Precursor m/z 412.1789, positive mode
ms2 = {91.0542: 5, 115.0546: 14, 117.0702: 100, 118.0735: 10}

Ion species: [M+H]+. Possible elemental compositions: C23H26ClN3O2 (+0.7 ppm), C18H26FN5O3S (-5.9 ppm), C18H24ClF2N7 (-8.2 ppm), C13H29ClF3N5O2S (+8.2 ppm); 114 CHNOPSFCl formulas within 10 ppm. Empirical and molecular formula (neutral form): C23H26ClN3O2. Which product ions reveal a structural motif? 91.0542 = benzyl/tropylium. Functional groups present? amide; tertiary amine; benzene ring; piperazine; aryl chloride. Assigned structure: O=C(NCCC(=O)N1CCN(CC=Cc2ccccc2)CC1)c1ccc(Cl)cc1. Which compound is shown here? 4-chloro-N-{3-oxo-3-[4-(3-phenylprop-2-en-1-yl)piperazin-1-yl]propyl}benzamide. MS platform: Bruker timsTOF Pro 2. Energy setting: 40 eV. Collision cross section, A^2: 196.9.
